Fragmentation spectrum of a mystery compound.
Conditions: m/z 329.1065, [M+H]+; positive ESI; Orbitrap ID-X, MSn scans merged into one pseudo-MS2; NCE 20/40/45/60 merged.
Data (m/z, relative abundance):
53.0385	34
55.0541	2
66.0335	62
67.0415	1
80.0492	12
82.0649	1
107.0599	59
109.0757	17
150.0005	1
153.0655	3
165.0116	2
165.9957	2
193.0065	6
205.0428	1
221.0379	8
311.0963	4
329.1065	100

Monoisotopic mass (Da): 328.0994. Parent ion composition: C16H17N4O2S+. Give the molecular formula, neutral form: C16H16N4O2S. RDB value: 11. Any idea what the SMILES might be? c1(NC(=O)c2ncnc(C)c2C)nc2ccc(OCC)cc2s1.
